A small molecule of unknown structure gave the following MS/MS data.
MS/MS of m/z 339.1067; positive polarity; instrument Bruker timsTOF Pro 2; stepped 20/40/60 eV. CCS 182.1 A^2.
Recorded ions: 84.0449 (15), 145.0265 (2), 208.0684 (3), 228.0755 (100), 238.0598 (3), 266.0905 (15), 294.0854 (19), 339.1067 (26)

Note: [M+H]+ assumed; M = 339.1067 - 1.0073 = 338.0994 Da.
Mass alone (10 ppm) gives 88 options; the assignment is C15H13F3N4O2, error +1.1 ppm, RDBE 10.
How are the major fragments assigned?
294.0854 C14H11F3N3O+, loss of formamide (or NH3 + CO) (CH3NO)
266.0905 C13H11F3N3+, loss of C2H3NO2
228.0755 C10H9F3N3+, loss of C5H5NO2
84.0449 C4H6NO+, loss of C11H8F3N3O
Portions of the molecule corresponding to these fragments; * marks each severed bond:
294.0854 *CCC(*)C(=O)Nc1ccn(-c2cccc(C(F)(F)F)c2)n1
228.0755 *Nc1ccn(-c2cccc(C(F)(F)F)c2)n1
84.0449 *C1CCC(=O)N1
These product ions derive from O=C1CCC(C(=O)Nc2ccn(-c3cccc(C(F)(F)F)c3)n2)N1, molecular formula C15H13F3N4O2.
